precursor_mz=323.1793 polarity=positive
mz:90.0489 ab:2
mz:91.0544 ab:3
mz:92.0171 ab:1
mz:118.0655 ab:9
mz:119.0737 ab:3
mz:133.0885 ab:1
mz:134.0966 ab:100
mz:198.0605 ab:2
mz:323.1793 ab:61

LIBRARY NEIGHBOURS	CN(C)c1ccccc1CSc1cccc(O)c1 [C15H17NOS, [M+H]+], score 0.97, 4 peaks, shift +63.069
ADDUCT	[M+H-H2O]+
FORMULA	C17H28N2O3S
FRAGMENTS	134.0966 C9H12N+
DIAGNOSTIC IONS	91.0544 = benzyl/tropylium
GROUPS	alcohol, secondary amine, sulfonamide, benzene ring
SMILES	CC(NCc1ccc(S(=O)(=O)N(C)C)cc1)C1(O)CCCCC1
INSTRUMENT	Bruker timsTOF Pro 2
COLLISION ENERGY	20/40/60 eV combined
CCS	186.2
